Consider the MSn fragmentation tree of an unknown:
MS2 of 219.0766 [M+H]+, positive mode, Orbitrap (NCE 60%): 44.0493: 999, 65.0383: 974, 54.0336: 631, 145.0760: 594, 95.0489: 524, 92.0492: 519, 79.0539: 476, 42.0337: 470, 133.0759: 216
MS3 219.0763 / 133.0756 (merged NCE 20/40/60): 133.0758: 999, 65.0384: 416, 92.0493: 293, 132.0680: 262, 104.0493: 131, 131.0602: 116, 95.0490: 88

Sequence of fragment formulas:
C11H11N2O3+, minus C3H2O3 gives C8H9N2+
formula: C11H10N2O3
smiles: CC1=NN(c2ccc(C(=O)O)cc2)C(=O)C1
